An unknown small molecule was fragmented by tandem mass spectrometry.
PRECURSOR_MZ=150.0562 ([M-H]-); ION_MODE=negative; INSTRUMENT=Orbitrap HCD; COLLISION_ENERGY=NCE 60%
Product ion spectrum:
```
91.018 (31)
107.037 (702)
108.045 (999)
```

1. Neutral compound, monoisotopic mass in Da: 151.0633
2. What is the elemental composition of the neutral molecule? C8H9NO2
3. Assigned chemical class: Anilides
4. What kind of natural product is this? Alkaloids; Anthranilic acid alkaloids
5. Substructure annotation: amide; phenol; benzene ring
6. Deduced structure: CC(=O)Nc1ccccc1O
7. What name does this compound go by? 2-Acetamidophenol
8. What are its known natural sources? Streptomyces xanthophaeus, Huperzia serrata
